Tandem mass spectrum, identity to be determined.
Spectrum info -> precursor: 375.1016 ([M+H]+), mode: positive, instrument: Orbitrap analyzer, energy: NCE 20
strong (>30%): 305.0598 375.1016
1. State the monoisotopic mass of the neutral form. 374.0946
2. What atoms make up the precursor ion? C18H17ClFN4O2+
3. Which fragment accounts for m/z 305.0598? C14H11ClFN4O+
4. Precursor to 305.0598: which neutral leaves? C4H6O
5. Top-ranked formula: C18H16ClFN4O2
6. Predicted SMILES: c1(Nc2ccc(F)c(Cl)c2)ncnc2cc(OC3CCOC3)c(N)cc12
